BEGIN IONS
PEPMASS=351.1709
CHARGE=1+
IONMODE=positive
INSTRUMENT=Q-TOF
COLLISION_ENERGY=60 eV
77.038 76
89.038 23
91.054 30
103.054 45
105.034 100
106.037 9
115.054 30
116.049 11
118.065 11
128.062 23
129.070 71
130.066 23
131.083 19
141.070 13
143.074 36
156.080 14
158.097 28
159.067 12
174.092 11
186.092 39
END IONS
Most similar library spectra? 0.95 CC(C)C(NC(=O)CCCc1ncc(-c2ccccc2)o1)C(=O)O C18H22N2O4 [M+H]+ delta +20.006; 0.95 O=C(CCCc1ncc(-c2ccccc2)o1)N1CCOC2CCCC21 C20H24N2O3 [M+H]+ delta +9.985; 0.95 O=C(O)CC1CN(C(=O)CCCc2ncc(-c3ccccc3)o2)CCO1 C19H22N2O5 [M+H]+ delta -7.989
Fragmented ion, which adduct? [M+H]+
Neutral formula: C21H22N2O3
Identify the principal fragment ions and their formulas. 186.092 C12H12NO+; 158.097 C11H12N+; 143.074 C10H9N+; 130.066 C9H8N+; 105.034 C7H5O+; 103.054 C8H7+; 91.054 C7H7+; 77.038 C6H5+
Name: N-[4-(methoxymethyl)phenyl]-4-(5-phenyl-1,3-oxazol-2-yl)butanamide
Candidate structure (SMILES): COCc1ccc(NC(=O)CCCc2ncc(-c3ccccc3)o2)cc1
